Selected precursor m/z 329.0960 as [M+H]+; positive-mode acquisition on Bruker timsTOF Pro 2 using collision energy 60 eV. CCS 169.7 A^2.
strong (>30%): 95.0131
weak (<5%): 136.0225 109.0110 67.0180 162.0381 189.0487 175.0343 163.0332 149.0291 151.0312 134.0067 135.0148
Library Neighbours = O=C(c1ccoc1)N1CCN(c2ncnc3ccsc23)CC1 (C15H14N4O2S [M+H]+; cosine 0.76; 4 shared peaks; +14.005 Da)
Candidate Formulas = C17H16N2O3S (+1.7 ppm), C12H17ClN6OS (+4.3 ppm), C10H10F6N6 (+4.9 ppm), C10H19ClFN4O3P (+6.1 ppm), C11H16ClF3N4O2 (-8.1 ppm); 78 CHNOPSFCl formulas within 10 ppm
Formula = C17H16N2O3S
Precursor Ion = C17H17N2O3S+
Name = N-(1,3-benzothiazol-2-yl)-N-[(oxolan-2-yl)methyl]furan-3-carboxamide
Smiles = O=C(c1ccoc1)N(CC1CCCO1)c1nc2ccccc2s1
